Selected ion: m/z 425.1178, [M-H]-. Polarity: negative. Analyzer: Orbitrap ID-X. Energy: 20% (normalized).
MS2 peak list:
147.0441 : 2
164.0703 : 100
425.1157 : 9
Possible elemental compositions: C17H21Cl2FN8 (+0.1 ppm), C22H22N2O5S (+0.3 ppm), C23H18N6OS (-2.8 ppm), C12H28FN2O9PS (+3.2 ppm), C16H24ClF5O5 (+4.3 ppm); 123 CHNOPSFCl formulas within 5 ppm
Molecular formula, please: C22H22N2O5S
SMILES: COc1cccc(-c2nc(CC(=O)NC(Cc3ccccc3)C(=O)O)cs2)c1OC
